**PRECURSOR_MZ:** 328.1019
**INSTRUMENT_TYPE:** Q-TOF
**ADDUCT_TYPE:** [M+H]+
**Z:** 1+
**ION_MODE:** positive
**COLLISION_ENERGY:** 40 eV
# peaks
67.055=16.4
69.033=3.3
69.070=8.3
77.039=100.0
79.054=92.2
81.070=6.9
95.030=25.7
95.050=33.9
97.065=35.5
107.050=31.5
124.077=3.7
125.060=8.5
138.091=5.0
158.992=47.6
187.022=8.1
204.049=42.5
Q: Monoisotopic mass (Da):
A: 327.0941
Q: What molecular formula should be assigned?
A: C15H18FNO4S
Q: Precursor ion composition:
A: C15H19FNO4S+
Q: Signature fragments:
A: 77.039 = phenyl
Q: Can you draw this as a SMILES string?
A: O=C(NCCS(=O)(=O)c1ccc(F)cc1)C1CC12CCOC2
